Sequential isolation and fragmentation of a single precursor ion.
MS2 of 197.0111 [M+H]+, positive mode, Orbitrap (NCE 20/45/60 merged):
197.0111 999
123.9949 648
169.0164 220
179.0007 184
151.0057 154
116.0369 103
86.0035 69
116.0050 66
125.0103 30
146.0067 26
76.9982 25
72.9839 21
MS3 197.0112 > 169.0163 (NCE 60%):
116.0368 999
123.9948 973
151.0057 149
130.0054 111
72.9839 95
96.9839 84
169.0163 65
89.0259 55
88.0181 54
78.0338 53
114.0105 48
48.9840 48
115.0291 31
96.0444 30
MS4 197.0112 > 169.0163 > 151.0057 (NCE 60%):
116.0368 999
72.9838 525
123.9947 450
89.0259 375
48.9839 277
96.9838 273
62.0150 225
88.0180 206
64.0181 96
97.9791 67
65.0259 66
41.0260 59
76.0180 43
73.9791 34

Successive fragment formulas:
C8H6ClN2O2+ -(CO)-> C7H6ClN2O+ -(H2O)-> C7H4ClN2+
Q: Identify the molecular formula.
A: C8H5ClN2O2
Q: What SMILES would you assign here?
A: O=C(O)c1ncn2cc(Cl)ccc12
Q: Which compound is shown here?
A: 6-Chloroimidazo[1,5-a]pyridine-1-carboxylic acid
